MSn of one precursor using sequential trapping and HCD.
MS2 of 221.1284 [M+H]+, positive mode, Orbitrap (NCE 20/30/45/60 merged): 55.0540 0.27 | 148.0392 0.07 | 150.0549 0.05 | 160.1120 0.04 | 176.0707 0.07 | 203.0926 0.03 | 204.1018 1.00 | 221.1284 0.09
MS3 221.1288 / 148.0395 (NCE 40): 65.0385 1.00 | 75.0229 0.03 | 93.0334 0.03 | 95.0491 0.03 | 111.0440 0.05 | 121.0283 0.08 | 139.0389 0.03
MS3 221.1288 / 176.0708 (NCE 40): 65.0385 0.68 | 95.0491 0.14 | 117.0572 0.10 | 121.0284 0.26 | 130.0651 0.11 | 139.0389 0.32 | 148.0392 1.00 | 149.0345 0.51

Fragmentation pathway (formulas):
C12H17N2O2+, minus C4H11N gives C8H6NO2+
C12H17N2O2+, minus C2H7N gives C10H10NO2+
Which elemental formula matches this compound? C12H16N2O2. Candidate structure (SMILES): NC1CCN(c2ccc(C(=O)O)cc2)CC1.
